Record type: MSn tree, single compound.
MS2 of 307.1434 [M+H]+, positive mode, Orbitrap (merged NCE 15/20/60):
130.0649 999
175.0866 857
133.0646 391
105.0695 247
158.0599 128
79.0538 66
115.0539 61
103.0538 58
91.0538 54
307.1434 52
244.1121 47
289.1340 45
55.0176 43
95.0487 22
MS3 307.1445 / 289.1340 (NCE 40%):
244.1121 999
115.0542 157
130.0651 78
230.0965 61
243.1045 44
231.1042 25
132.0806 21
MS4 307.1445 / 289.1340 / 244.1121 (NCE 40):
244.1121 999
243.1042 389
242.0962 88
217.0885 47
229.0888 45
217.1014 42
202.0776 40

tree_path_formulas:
C19H19N2O2+, minus H2O gives C19H17N2O+, minus CH3NO gives C18H14N+
- Write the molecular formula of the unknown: C19H18N2O2
- Report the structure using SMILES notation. c1ccc2[nH]cc(CC(=O)NC3c4ccccc4CC3O)c2c1
